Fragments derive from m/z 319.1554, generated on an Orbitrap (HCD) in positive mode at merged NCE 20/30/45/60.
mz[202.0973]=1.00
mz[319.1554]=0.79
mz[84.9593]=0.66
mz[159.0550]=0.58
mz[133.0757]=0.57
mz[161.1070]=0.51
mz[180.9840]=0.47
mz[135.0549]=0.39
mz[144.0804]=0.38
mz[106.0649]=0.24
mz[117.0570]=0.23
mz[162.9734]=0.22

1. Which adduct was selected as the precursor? [M+H]+
2. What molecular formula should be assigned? C19H18N4O
3. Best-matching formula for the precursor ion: C19H19N4O+
4. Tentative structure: O=C(NCCn1ccc2ccccc21)Nc1c[nH]c2ccccc12
